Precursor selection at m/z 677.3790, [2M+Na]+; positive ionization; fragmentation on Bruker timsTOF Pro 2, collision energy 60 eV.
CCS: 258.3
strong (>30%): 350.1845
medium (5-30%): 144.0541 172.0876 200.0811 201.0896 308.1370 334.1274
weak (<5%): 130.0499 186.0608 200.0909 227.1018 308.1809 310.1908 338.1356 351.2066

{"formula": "C19H25N3O2", "fragments": "350.1845 C19H25N3NaO2+, 308.1370 C16H19N3NaO2+, 144.0541 C6H7N3Na+", "rdbe": "9", "smiles": "Cc1ccc(C(C)C)c(OC(C)C(=O)N2CCc3[nH]ncc3C2)c1"}
